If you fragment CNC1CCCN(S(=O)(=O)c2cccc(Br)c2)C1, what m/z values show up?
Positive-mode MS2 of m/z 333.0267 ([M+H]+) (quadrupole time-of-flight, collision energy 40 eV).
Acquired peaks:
154.9500:100 [C6H4Br+]|172.9606:2|182.9565:8|218.9115:49 [C6H4BrO2S+]|247.9381:12 [C7H7BrNO2S+]|301.9847:18 [C11H13BrNO2S+]
